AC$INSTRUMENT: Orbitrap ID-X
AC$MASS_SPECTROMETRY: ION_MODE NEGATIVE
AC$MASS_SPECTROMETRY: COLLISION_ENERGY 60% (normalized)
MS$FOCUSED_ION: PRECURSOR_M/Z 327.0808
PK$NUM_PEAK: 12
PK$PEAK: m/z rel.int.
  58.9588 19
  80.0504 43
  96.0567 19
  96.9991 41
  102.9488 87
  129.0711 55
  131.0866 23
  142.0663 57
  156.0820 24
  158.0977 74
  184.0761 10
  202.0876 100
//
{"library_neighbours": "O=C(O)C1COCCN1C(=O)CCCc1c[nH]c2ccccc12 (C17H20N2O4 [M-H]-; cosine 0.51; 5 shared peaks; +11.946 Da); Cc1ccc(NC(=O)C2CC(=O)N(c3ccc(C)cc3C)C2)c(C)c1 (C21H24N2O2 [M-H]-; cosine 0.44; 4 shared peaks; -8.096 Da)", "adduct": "[M-H]-", "neutral_mass": "328.0882", "formula": "C17H16N2O3S", "smiles": "O=C1OC2(CCN(C(=O)Nc3cccs3)CC2)c2ccccc21"}
